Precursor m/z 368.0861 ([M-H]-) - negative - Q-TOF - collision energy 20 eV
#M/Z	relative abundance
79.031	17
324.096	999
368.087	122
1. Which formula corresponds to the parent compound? C16H14F3N3O4
2. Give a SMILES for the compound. CC(C)(NC(=O)c1cnc(C(=O)O)cn1)c1ccc(OC(F)(F)F)cc1
